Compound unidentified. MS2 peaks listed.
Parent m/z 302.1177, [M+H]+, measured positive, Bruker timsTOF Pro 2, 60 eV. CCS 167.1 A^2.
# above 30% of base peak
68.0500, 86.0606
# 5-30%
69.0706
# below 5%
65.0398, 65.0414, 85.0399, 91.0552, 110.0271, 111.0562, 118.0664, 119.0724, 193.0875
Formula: C12H19N3O4S
Smiles: n1oc(C2CC(O)CN2S(=O)(=O)CC2CCC2)nc1C
